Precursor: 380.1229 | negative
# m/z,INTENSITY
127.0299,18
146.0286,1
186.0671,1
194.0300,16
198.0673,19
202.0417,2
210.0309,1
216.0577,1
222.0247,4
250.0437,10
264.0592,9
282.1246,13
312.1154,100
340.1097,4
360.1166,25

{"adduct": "[M-H]-", "formula": "C18H18F3N3O3", "fragments": "360.1166 C18H16F2N3O3-; 312.1154 C17H15FN3O2-; 198.0673 C11H8N3O-; 194.0300 C9H4F2N2O-; 127.0299 C8H3N2-", "smiles": "CCN(Cc1occc1C)C(=O)c1ccc2[nH]c(=O)n(CC(F)(F)F)c2c1", "instrument": "Bruker timsTOF Pro 2", "collision_energy": "40 eV", "ccs": "187.0"}
